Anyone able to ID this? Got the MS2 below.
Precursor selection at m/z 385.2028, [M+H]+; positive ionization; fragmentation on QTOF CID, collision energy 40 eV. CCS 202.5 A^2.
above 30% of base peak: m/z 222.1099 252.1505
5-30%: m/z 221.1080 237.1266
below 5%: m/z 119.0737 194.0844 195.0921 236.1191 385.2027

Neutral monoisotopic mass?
384.1950
Which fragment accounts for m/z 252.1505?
C16H18N3+
Neutral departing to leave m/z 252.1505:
C8H7NO
State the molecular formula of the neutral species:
C24H24N4O
Annotated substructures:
urea, benzene ring, imidazole
Top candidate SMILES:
CC(c1ccc(-n2cnc3ccccc32)cc1)N(C)C(=O)NCc1ccccc1
